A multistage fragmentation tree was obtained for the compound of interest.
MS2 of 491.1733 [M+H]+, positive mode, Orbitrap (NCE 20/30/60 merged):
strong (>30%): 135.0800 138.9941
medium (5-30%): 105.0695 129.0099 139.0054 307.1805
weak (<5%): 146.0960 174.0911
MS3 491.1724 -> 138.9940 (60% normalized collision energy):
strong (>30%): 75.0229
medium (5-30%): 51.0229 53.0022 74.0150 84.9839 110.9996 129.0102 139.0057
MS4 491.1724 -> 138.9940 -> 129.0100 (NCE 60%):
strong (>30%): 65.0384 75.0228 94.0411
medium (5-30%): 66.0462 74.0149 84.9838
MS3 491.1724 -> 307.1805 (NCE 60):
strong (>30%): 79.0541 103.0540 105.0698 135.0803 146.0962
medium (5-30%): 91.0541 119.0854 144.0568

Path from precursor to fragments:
C28H28ClN2O4+ -(C21H24N2O3)-> C7H4ClO+
C28H28ClN2O4+ -(C8H5ClO3)-> C20H23N2O+
formula	C28H27ClN2O4
smiles	CCc1ccc(N2C(=O)CC(N(CCc3ccc(OC)cc3)C(=O)c3ccc(Cl)cc3)C2=O)cc1
